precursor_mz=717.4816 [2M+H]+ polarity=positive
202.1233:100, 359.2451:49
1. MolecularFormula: C20H30N4O2
2. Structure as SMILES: CNC(=O)NC1CCN(C(=O)c2ccc(N3CCCCCC3)cc2)CC1
3. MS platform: Bruker timsTOF Pro 2
4. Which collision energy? stepped 20/40/60 eV
5. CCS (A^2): 275.4
